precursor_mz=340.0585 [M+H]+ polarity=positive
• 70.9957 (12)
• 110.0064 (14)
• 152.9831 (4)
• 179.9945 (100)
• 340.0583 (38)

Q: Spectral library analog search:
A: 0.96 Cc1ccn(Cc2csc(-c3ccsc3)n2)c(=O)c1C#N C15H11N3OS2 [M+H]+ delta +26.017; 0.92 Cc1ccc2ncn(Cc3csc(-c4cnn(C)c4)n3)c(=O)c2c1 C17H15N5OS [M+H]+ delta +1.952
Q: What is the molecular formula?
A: C17H13N3OS2
Q: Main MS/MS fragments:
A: 179.9945 C8H6NS2+
Q: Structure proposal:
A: Cc1ccc2ncn(Cc3csc(-c4ccsc4)n3)c(=O)c2c1
Q: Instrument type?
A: Bruker timsTOF Pro 2
Q: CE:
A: stepped 20/40/60 eV
